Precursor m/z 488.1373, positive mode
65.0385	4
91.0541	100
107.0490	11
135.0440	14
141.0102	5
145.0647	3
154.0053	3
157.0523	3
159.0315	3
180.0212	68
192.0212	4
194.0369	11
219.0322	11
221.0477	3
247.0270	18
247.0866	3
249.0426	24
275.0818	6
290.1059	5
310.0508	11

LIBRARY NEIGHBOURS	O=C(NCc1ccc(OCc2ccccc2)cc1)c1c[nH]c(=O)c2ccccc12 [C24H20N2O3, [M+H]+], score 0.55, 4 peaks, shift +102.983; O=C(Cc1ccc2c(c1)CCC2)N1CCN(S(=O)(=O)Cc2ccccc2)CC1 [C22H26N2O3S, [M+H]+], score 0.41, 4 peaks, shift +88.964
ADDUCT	[M+H]+
CANDIDATE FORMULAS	C27H22ClN3O4 (+0.3 ppm), C21H25F3N3O3PS (-1.3 ppm), C18H26N5O7PS (+2.0 ppm); 191 CHNOPSFCl formulas within 5 ppm
FORMULA	C27H22ClN3O4
FRAGMENTS	249.0426 C12H10ClN2O2+; 247.0270 C12H8ClN2O2+; 91.0541 C7H7+
DIAGNOSTIC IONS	91.0541 = benzyl/tropylium
NAME	Nidufexor
SMILES	Cn1nc(C(=O)N(Cc2ccccc2)Cc2ccc(C(=O)O)cc2)c2c1-c1cc(Cl)ccc1OC2
INSTRUMENT	Orbitrap ID-X
COLLISION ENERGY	NCE 60%
